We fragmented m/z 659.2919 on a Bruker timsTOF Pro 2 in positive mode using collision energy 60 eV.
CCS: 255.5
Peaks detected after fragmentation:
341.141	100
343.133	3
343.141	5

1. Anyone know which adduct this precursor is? [2M+Na]+
2. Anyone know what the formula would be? C16H22N4OS
